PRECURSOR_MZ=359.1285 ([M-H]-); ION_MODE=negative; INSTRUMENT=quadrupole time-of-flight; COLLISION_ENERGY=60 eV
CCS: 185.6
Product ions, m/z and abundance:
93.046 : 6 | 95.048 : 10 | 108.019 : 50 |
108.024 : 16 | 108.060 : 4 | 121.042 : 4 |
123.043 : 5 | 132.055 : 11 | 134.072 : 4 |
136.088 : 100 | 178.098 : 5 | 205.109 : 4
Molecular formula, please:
C18H21ClN4O2
Name:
N-{3-[1-(3-chloro-4-methylbenzoyl)piperidin-3-yl]-1H-pyrazol-4-yl}acetamide
SMILES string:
CC(=O)Nc1c[nH]nc1C1CCCN(C(=O)c2ccc(C)c(Cl)c2)C1
